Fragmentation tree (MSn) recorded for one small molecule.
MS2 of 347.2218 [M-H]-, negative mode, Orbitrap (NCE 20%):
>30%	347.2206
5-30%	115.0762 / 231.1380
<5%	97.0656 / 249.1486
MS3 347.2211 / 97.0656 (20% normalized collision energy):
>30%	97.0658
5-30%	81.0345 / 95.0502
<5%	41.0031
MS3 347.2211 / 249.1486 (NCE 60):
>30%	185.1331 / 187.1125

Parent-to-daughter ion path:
C21H31O4-, minus C15H22O3 gives C6H9O-
C21H31O4-, minus C6H10O gives C15H21O3-
Deduce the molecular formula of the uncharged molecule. C21H32O4. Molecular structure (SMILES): C=C(C(=O)O)C1CC(OC(=O)CC(C)CC)C2(C)CCCC(=C)C2C1.
